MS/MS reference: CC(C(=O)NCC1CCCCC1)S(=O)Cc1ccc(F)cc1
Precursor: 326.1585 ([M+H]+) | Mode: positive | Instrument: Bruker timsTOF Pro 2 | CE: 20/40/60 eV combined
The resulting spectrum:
m/e       rel. int. Ion
326.159   0.03      C17H25FNO2S+
169.146   0.03      C10H19NO+
168.139   0.03      C10H18NO+
141.018   0.06      C7H6FS+
109.045   1.00      C7H6F+
94.065    0.05      C6H8N+
83.029    0.07
CCS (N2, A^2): 176.8
